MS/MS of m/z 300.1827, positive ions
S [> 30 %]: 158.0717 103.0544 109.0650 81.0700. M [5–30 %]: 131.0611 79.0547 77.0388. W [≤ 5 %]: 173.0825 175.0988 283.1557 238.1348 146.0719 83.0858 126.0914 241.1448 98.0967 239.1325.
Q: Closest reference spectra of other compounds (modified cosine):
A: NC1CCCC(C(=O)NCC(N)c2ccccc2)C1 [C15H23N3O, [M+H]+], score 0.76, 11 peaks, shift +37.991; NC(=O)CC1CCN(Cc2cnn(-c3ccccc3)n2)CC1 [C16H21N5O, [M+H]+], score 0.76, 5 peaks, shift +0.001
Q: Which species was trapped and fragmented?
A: [M+H]+
Q: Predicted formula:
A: C16H21N5O
Q: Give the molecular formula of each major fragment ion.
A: 158.0717 C9H8N3+; 109.0650 C7H9O+; 81.0700 C6H9+
Q: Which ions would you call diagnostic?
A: 77.0388 = phenyl
Q: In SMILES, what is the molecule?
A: NC(=O)C1CCCCC1NCc1ncn(-c2ccccc2)n1
Q: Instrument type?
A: Bruker timsTOF Pro 2
Q: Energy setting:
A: 40 eV
Q: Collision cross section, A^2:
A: 176.2
